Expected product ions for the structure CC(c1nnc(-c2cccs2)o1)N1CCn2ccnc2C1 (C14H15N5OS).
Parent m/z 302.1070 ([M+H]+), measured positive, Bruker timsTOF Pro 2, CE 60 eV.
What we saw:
80.0502 [6] "C5H6N+"
81.0460 [10] "C4H5N2+"
95.0613 [13] "C5H7N2+"
106.0534 [5] "C6H6N2+"
107.0611 [100] "C6H7N2+"
109.0766 [8] "C6H9N2+"
110.9908 [9]
150.1034 [23] "C8H12N3+"
Collision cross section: 169.6
